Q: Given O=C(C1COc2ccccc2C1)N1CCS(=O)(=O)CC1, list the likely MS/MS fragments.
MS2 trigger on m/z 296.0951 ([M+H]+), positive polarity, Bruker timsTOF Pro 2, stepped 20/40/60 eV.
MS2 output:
mz_values = np.array([77.039, 79.054, 91.055, 103.054, 105.070, 115.055, 133.065, 136.043, 161.060, 296.095])
intensity_values = np.array([0.13, 0.13, 0.02, 0.13, 0.72, 0.03, 1.00, 0.09, 0.25, 0.12])
